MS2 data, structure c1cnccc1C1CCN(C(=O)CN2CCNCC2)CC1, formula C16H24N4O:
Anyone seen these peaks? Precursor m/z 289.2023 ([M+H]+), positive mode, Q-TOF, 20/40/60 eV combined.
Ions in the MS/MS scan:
99.0922   1000 "C5H11N2+" / 289.2033   805 "C16H25N4O+" / 70.0655   172 "C4H8N+" / 84.0686   57 "C4H8N2+" / 163.1228   40 "C10H15N2+"
CCS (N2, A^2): 176.9
